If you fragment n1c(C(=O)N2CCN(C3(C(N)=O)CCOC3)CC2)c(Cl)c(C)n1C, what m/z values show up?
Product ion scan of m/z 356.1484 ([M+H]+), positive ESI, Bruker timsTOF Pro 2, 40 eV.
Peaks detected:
m/z = 157.017,311.128,226.075,200.059,154.111,268.086,240.080,156.033
rel_int = 1.00,0.30,0.18,0.17,0.10,0.09,0.04,0.04
CCS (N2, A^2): 185.8
